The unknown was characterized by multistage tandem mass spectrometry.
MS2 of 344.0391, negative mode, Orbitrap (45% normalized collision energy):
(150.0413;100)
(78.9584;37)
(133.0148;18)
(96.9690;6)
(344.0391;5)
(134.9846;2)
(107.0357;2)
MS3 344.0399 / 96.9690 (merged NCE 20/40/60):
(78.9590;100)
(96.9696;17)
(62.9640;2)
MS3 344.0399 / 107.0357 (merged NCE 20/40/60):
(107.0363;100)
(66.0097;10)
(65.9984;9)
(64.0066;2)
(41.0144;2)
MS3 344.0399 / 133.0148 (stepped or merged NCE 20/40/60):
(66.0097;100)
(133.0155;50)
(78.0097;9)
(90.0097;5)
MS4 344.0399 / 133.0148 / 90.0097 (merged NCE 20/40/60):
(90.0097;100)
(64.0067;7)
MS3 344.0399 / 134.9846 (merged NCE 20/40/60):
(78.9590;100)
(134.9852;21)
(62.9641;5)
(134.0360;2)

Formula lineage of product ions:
C10H11N5O7P-, minus C10H9N5O3 gives H2O4P-
C10H11N5O7P-, minus C6H8NO7P gives C4H3N4-
C10H11N5O7P-, minus C7H7N5O3 gives C3H4O4P-
- Precursor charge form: [M-H]-
- Elemental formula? C10H12N5O7P
- Connectivity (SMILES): NC1=NC(=O)C2N=CN(C3OC4COP(=O)(O)OC4C3O)C2=N1
